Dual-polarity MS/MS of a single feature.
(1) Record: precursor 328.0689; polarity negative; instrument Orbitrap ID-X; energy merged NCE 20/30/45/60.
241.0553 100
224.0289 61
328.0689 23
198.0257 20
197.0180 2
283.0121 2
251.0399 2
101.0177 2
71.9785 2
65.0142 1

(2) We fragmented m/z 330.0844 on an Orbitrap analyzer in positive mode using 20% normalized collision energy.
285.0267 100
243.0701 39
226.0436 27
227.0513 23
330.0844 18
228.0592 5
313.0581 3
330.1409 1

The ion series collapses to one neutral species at 329.0762 from 328.0689 as [M-H]-; 329.0771 from 330.0844 as [M+H]+.
{"formula": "C15H15N5S2", "fragments": "from the [M-H]- precursor, 241.0553 C12H9N4S-, 224.0289 C12H6N3S-", "smiles": "N(NC(=S)NCC)c1ncnc2scc(-c3ccccc3)c12"}
